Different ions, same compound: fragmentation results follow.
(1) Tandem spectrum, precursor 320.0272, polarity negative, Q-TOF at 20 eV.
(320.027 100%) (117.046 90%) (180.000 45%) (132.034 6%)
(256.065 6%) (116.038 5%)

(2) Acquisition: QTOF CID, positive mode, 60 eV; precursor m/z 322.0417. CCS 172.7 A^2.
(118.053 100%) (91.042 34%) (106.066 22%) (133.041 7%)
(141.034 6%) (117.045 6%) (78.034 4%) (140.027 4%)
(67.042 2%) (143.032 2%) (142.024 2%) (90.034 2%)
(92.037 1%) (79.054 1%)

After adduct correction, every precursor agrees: 321.0345 from 320.0272 as [M-H]-; 321.0344 from 322.0417 as [M+H]+.
Q: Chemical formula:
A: C14H12ClN3O2S
Q: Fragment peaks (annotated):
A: from the [M-H]- precursor, 117.046 C7H5N2-, 116.038 C7H4N2-
Q: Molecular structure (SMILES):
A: c1[nH]c2ncccc2c1S(=O)(=O)Nc1ccc(Cl)cc1C
